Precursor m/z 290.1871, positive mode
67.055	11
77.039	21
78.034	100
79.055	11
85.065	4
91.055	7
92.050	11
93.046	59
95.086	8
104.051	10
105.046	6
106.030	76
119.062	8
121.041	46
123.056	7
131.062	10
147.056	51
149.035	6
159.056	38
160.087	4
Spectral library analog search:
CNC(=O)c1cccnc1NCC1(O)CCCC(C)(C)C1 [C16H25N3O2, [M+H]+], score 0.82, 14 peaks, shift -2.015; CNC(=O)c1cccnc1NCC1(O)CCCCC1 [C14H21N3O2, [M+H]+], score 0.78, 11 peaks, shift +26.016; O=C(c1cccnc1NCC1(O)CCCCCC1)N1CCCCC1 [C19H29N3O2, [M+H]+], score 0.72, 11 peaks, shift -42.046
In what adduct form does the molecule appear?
[M+H]+
Calculate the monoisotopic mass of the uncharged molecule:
289.1790
Elemental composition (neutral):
C16H23N3O2
Which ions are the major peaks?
147.056 C8H7N2O+; 121.041 C6H5N2O+; 106.030 C6H4NO+; 93.046 C5H5N2+; 78.034 C5H4N+
Candidate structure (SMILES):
C1C(Nc2ncccc2C(=O)NC)CCOC12CCCC2
Which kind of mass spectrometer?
Bruker timsTOF Pro 2
Energy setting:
60 eV
CCS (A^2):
170.1
